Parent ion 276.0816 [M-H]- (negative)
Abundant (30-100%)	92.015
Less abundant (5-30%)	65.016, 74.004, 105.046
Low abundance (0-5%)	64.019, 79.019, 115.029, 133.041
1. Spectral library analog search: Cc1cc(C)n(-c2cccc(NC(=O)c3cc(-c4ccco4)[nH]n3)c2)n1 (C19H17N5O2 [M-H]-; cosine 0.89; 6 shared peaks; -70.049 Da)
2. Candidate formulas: C8H18F2NO5P (-0.7 ppm), C7H14F3N3O5 (+1.2 ppm), C13H15N3O2S (+1.4 ppm), C8H18F3N3S2 (-2.0 ppm), C15H13F2NO2 (-9.2 ppm); 30 CHNOPSFCl formulas within 10 ppm
3. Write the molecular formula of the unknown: C13H15N3O2S
4. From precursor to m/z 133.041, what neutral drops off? C6H9NOS
5. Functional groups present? amide; thioether; furan; pyrazole
6. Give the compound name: 5-(furan-2-yl)-N-(thian-4-yl)-1H-pyrazole-3-carboxamide
7. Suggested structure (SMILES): O=C(NC1CCSCC1)c1cc(-c2ccco2)[nH]n1
8. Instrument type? Bruker timsTOF Pro 2
9. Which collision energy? 60 eV
10. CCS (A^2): 170.6
